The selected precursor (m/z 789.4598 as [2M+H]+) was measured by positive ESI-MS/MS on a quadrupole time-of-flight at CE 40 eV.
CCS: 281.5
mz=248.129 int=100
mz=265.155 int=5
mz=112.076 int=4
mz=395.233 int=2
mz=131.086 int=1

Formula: C24H30N2O3
Precursor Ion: C48H61N4O6+
Smiles: COc1cc(CNC2CCCc3ccccc32)ccc1OCC(=O)N1CCCC1
